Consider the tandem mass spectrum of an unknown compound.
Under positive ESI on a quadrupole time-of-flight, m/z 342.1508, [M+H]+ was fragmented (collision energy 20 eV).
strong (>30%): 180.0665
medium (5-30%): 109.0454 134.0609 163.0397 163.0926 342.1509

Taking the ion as [M+H]+, the neutral mass is 342.1508 - 1.0073 = 341.1435 Da.
Taking C20H20FNO3 from the 49 candidates at 10 ppm (+2.4 ppm error, RDBE 11).
Interpreting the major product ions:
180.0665 C9H10NO3+, loss of C11H11F
163.0926 C11H12F+, loss of C9H9NO3
163.0397 C9H7O3+, loss of C11H14FN
109.0454 C7H6F+, loss of C13H15NO3; fluorobenzyl
Everything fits O=C(O)Cc1cccc(C(=O)NC2(Cc3cccc(F)c3)CCC2)c1, a C20H20FNO3 molecule.
